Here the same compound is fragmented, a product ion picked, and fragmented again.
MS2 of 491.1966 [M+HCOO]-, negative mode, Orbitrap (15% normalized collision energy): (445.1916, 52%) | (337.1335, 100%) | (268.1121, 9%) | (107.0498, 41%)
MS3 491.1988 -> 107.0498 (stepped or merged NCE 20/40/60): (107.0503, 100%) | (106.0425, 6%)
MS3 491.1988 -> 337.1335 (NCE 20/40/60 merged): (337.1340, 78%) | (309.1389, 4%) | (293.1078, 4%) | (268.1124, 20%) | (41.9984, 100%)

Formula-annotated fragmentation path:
C23H31N4O6S- -(C16H24N4O5S)-> C7H7O-
C23H31N4O6S- -(C8H10O3)-> C15H21N4O3S-
Neutral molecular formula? C22H30N4O4S. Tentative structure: O=C(NCCOc1ccccc1C)Nc1cccc(S(=O)(=O)N2CCCN(C)CC2)c1.
